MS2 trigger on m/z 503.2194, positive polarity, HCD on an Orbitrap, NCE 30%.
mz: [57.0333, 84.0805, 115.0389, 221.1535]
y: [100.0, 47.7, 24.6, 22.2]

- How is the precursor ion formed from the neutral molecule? [M+H-H2O]+
- What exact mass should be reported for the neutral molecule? 520.2228
- Formula: C28H37ClO7
- Can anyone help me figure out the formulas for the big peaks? 115.0389 C5H7O3+, 57.0333 C3H5O+
- Chemical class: Pregnane steroids
- Connectivity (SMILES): CCC(=O)OCC(=O)C1(OC(=O)CC)C(C)CC2C3CCC4=CC(=O)C=CC4(C)C3(Cl)C(O)CC21C
- Proposed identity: Beclomethasone dipropionate
